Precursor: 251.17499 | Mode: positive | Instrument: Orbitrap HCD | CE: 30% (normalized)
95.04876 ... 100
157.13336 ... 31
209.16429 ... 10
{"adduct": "[M+H-H2O]+", "neutral_mass": "268.1787", "formula": "C14H24N2O3", "precursor_ion": "C14H23N2O2+", "groups": "amide, alcohol, pyrrolidine", "smiles": "CC(=O)N1CCC(CN(C)C(=O)C2(O)CCCC2)C1"}
